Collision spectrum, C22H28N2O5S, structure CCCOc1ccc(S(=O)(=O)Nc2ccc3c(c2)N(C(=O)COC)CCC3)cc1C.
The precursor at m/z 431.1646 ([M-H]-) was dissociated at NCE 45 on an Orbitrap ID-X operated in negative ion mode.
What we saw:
MAJOR [30-100%]	252.126 / 324.147
MODERATE [5-30%]	431.164 [C22H27N2O5S-] / 323.139 / 388.109 [C19H20N2O5S-] / 191.082 [C10H11N2O2-] / 309.123
MINOR [0-5%]	357.090 [C18H17N2O4S-]
